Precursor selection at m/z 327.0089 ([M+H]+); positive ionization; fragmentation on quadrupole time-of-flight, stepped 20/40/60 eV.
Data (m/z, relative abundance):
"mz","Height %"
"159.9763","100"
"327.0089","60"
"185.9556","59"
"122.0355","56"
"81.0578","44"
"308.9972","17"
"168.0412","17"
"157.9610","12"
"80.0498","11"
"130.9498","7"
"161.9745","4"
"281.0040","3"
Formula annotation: C11H11BrN4O3. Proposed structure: Cn1cc(Br)cc1C(=O)Nc1ccn(CC(=O)O)n1.
